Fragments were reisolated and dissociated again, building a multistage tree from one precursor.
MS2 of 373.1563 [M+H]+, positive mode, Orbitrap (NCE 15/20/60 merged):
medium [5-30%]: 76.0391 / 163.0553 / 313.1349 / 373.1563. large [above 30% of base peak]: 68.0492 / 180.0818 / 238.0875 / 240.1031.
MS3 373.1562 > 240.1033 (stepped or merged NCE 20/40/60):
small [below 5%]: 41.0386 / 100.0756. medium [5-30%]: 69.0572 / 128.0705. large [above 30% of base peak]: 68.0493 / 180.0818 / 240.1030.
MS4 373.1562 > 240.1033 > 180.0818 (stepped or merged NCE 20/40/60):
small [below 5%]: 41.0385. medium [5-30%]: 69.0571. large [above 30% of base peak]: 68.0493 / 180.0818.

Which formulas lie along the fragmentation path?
C20H22FN2O4+ -(C8H7NO)-> C12H15FNO3+ -(C2H4O2)-> C10H11FNO+
{"formula": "C20H21FN2O4", "smiles": "COC(=O)C1CC(Oc2ccccc2F)CN1C(=O)Nc1cccc(C)c1"}
